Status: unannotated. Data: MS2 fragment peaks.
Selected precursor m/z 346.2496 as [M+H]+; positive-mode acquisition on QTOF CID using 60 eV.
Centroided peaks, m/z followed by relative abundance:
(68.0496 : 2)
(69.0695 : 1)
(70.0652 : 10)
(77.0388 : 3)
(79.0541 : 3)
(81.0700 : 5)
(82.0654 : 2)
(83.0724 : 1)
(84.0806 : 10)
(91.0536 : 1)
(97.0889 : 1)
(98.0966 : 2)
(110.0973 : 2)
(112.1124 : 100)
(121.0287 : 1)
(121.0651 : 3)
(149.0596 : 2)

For [M+H]+ the neutral molecule weighs 346.2496 - 1.0073 = 345.2423.
Accurate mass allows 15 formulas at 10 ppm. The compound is C20H31N3O2 (+2.0 ppm, 7 rings plus double bonds).
Fragment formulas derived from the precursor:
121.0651 C8H9O+, loss of C12H23N3O
112.1124 C7H14N+, loss of C13H18N2O2
84.0806 C5H10N+, loss of C15H22N2O2; tetrahydropyridinium (piperidine type)
81.0700 C6H9+, loss of C14H23N3O2
79.0541 C6H7+, loss of C14H25N3O2
77.0388 C6H5+, loss of C14H27N3O2; phenyl
70.0652 C4H8N+, loss of C16H24N2O2
Substructure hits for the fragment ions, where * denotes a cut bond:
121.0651 *c1cccc(OCC)c1
112.1124 *CC1CCCCN1C
79.0541 *c1cccc(*)c1
77.0388 *c1cccc(*)c1
Pretty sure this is CCOc1cccc(C(=O)N2CCN(CC3CCCCN3C)CC2)c1 - formula checks out as C20H31N3O2.
